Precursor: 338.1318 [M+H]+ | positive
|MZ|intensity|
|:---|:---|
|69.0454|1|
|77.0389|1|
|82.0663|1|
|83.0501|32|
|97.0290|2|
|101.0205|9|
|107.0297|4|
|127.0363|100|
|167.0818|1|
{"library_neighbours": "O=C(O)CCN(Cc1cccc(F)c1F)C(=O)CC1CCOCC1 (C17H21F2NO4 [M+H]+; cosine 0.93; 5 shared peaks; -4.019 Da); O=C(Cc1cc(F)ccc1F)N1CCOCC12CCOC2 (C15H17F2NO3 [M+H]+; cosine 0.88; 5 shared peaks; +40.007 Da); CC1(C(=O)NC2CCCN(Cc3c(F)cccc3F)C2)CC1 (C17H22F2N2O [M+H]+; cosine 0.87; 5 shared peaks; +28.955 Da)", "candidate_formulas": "C16H17F2N3O3 (+2.2 ppm), C15H22ClF2NO3 (-3.3 ppm), C18H24ClNOS (-6.5 ppm), C13H21F2N3O3S (-7.8 ppm); 59 CHNOPSFCl formulas within 10 ppm", "formula": "C16H17F2N3O3", "fragments": "127.0363 C7H5F2+; 107.0297 C7H4F+; 83.0501 C5H7O+", "groups": "amide; benzene ring; aryl fluoride", "smiles": "Cc1noc(C2OCCC2CNC(=O)Cc2cccc(F)c2F)n1", "instrument": "Bruker timsTOF Pro 2", "collision_energy": "60 eV", "ccs": "172.8"}
